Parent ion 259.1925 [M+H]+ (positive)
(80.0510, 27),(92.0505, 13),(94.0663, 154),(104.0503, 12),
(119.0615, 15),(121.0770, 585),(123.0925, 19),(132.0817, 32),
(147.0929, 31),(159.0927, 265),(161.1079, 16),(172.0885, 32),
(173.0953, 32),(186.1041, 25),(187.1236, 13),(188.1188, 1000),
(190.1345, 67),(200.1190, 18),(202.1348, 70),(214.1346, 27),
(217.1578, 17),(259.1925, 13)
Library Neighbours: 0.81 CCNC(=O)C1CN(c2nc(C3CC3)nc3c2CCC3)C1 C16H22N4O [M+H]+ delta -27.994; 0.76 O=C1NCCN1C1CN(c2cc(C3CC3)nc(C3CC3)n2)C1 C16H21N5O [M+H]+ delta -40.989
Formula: C15H22N4
Precursor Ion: C15H23N4+
Fragments: 188.1188 C11H14N3+; 159.0927 C10H11N2+; 121.0770 C7H9N2+
Name: 1-{2-cyclopropyl-5H,6H,7H-cyclopenta[d]pyrimidin-4-yl}-N,N-dimethylazetidin-3-amine
Smiles: C1C(N(C)C)CN1c1nc(C2CC2)nc2c1CCC2
Instrument: Bruker timsTOF Pro 2
Collision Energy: 40 eV
Ccs: 165.3
